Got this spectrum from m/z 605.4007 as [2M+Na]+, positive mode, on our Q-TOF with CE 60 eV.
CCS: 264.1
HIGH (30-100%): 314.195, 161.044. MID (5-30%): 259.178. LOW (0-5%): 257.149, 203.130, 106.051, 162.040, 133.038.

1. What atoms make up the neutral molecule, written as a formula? C15H25N5O
2. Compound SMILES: CCn1cc(NC(=O)N2CC3CCC(C)(C2)C3(C)C)nn1
3. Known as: (1R,5S)-N-(1-ethyl-1H-1,2,3-triazol-4-yl)-1,8,8-trimethyl-3-azabicyclo[3.2.1]octane-3-carboxamide
